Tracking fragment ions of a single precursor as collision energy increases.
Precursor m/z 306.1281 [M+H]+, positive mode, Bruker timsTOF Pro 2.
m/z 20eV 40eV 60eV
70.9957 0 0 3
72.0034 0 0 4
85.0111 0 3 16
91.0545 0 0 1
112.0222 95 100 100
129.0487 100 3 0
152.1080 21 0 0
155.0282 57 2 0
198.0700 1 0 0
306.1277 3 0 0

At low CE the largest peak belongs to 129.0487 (C5H9N2S+); by high CE, 112.0222 (C5H6NS+) is largest.
Fragments	155.0282 C6H7N2OS+, 152.1080 C9H14NO+, 129.0487 C5H9N2S+, 112.0222 C5H6NS+
Formula	C15H19N3O2S
Smiles	Cc1ccc(OCCNC(=O)NCc2ncc(C)s2)cc1
